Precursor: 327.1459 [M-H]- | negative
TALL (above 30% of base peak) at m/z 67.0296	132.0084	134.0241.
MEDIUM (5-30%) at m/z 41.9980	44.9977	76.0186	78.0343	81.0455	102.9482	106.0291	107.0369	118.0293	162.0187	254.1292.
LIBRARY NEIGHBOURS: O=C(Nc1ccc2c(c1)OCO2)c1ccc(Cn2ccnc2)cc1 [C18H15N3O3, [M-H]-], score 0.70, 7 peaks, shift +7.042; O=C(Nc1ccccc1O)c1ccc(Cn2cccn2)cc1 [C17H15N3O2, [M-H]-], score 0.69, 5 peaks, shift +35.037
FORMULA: C17H20N4O3
RDBE: 10
GROUPS: urea; benzene ring; piperidine; pyrazole
SMILES: O=C(Nc1ccc2c(c1)OCO2)N1CCC(Cn2cccn2)CC1
INSTRUMENT: Orbitrap ID-X
COLLISION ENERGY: NCE 60
